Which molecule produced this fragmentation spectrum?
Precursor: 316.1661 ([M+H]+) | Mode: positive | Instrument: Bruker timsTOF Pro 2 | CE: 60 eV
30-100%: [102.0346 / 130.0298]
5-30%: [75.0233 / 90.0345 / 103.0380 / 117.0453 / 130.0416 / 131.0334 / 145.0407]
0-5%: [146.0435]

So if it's [M+H]+, the molecule itself is 316.1661 - 1.0073 = 315.1588 Da.
How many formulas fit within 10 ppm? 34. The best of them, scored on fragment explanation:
C17H21N3O3 +1.7 ppm, 91%
C15H23F2N3S +2.4 ppm, 56%
C11H22N7O2P +5.0 ppm, 59%
Result: C17H21N3O3 explains the most MS/MS signal at +1.7 ppm, RDBE 9.
So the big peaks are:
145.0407 C8H5N2O+, loss of C9H17NO2
130.0298 C8H4NO+, loss of C9H18N2O2
117.0453 C7H5N2+, loss of C10H17NO3
90.0345 C6H4N+, loss of C11H18N2O3
Fragment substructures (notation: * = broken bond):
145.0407 *c1nn(*)c(=O)c2ccccc12
The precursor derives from 2-ethyl-4-(4-methoxypiperidine-1-carbonyl)-1,2-dihydrophthalazin-1-one (C17H21N3O3), SMILES CCn1nc(C(=O)N2CCC(OC)CC2)c2ccccc2c1=O.
